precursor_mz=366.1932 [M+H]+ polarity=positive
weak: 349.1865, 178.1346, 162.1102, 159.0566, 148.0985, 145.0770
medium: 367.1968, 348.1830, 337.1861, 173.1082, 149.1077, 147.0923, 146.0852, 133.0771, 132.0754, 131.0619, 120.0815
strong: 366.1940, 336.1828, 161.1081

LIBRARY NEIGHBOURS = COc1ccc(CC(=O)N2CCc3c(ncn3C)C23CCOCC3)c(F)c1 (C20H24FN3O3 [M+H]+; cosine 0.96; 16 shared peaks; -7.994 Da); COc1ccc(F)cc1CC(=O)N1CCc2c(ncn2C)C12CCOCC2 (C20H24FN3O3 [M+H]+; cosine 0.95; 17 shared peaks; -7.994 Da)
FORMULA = C20H23N5O2
PRECURSOR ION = C20H24N5O2+
GROUPS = amide, benzene ring, imidazole, pyrazole
SMILES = Cn1cnc2c1CCN(C(=O)Cc1ccc3cn[nH]c3c1)C21CCOCC1
INSTRUMENT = Bruker timsTOF Pro 2
COLLISION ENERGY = 20/40/60 eV combined
CCS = 187.9
